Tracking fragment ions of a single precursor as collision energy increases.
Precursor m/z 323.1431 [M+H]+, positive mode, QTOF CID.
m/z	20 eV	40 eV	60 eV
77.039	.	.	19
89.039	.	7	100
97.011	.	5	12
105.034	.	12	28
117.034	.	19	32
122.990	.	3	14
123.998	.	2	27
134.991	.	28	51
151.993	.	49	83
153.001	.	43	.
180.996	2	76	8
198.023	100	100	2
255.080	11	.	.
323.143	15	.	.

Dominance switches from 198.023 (C8H8NO3S+) to 89.039 (C7H5+) across the collision energy range.
Peak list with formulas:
255.080 C11H15N2O3S+, 198.023 C8H8NO3S+, 180.996 C8H5O3S+, 153.001 C7H5O2S+, 151.993 C7H4O2S+, 134.991 C7H3OS+, 123.998 C6H4OS+, 122.990 C6H3OS+
Formula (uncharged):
C16H22N2O3S
Inferred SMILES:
Cc1ccc(S(N)(=O)=O)c(C(=O)N(C2CC2)C(C)C2CC2)c1
Substance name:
N-cyclopropyl-N-(1-cyclopropylethyl)-5-methyl-2-sulfamoylbenzamide
